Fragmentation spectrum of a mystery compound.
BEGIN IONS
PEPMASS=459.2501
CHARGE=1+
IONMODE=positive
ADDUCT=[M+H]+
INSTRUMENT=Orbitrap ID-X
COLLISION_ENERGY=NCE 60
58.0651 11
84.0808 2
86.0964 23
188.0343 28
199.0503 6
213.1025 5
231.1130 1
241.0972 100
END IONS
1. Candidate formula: C26H30N6O2
2. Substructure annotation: amide, lactam, tertiary amine, benzene ring, indole, imidazole
3. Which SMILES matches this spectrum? C(CCN(C)C)n1c(NC(=O)c2ccc3cc4n(c3c2)C(C)CCNC4=O)nc2ccccc21
